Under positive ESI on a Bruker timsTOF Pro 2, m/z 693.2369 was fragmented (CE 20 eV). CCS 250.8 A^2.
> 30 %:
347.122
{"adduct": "[2M+H]+", "neutral_mass": "346.1151", "formula": "C18H19FN2O2S", "fragments": "347.122 C18H20FN2O2S+", "rdbe": "10"}
